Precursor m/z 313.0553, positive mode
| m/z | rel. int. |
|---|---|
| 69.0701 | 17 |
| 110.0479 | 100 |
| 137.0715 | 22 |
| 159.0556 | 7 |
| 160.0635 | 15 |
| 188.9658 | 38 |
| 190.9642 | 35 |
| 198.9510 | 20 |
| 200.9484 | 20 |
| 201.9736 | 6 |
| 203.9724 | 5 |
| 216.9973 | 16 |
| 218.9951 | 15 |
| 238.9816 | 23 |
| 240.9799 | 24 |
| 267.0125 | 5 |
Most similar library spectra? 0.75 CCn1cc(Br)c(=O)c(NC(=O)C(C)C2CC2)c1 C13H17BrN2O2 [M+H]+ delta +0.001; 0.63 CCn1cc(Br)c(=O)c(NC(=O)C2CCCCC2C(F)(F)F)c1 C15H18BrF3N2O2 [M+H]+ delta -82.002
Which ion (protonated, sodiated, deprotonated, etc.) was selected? [M+H]+
Give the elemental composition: C13H17BrN2O2
DBE: 6
Annotated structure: C(=O)(Nc1cn(CC)cc(Br)c1=O)C1(C)CCC1
State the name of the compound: N-(5-bromo-1-ethyl-4-oxo-1,4-dihydropyridin-3-yl)-1-methylcyclobutane-1-carboxamide
Instrument: Bruker timsTOF Pro 2
Which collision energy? 60 eV
Collision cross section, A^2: 165.6
